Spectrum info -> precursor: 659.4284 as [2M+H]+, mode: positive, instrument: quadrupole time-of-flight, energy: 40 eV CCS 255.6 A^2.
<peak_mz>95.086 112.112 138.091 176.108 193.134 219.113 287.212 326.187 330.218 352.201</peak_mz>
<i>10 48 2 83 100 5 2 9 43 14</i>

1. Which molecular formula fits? C19H27N3O2
2. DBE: 8
3. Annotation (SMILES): CC(C)C(=O)Nc1cccc(CNC(=O)NCC2CC=CCC2)c1
4. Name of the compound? N-{3-[({[(cyclohex-3-en-1-yl)methyl]carbamoyl}amino)methyl]phenyl}-2-methylpropanamide
